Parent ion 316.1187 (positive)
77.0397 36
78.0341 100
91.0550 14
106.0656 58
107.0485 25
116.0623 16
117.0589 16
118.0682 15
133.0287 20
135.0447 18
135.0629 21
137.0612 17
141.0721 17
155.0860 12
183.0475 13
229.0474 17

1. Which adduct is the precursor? [M+H]+
2. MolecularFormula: C17H17NO5
3. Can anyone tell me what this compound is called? 3-{[2-(3-methoxyphenoxy)acetamido]methyl}benzoic acid
4. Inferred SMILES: COc1cccc(OCC(=O)NCc2cccc(C(=O)O)c2)c1
5. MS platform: Bruker timsTOF Pro 2
6. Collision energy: 60 eV
7. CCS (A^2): 170.8
